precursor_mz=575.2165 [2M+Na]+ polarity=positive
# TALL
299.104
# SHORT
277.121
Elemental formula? C11H20N2O4S
Instrument: Bruker timsTOF Pro 2
Energy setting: 20 eV
Collision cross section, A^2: 222.9
